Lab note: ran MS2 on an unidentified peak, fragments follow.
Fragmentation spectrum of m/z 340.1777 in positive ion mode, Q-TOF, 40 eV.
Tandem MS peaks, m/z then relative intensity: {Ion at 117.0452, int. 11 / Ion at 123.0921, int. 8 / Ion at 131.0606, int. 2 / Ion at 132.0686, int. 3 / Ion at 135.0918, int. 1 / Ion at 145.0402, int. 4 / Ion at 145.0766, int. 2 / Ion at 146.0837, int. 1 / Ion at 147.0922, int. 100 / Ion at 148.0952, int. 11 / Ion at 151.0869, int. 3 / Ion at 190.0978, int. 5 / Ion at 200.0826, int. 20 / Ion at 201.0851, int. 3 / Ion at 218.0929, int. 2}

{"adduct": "[M+H]+", "formula": "C18H21N5O2", "groups": "amide, methoxy, nitrile, pyridine, pyrrolidine, imidazole", "smiles": "COC1CC(c2nc(C)c(C)[nH]2)N(C(=O)c2cc(C)c(C#N)cn2)C1"}
